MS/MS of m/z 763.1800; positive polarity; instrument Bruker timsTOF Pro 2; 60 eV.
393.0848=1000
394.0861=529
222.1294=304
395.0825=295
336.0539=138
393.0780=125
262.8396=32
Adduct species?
[2M+Na]+
Determine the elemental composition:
C17H15ClN6O2
